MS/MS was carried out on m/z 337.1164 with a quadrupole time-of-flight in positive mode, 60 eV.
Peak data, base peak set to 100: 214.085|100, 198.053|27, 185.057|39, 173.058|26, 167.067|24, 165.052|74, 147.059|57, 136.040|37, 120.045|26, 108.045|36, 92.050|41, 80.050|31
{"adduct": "[M+H]+", "neutral_mass": "336.1086", "candidate_formulas": "C17H15F3N2O2 (+1.7 ppm), C11H20N4O6S (-3.7 ppm), C13H22FN2O3PS (+5.5 ppm), C11H20ClF3N2O4 (+8.2 ppm), C13H22Cl2N4O2 (-8.5 ppm); 81 CHNOPSFCl formulas within 10 ppm", "formula": "C17H15F3N2O2", "precursor_ion": "C17H16F3N2O2+", "fragments": "214.085 C11H11F3N+; 198.053 C10H7F3N+; 185.057 C10H8F3+; 147.059 C10H8F+; 136.040 C7H6NO2+", "groups": "carboxylic acid, tertiary amine, benzene ring, pyridine, trifluoromethyl", "smiles": "O=C(O)c1cccnc1CN1CCc2ccc(C(F)(F)F)cc2C1"}
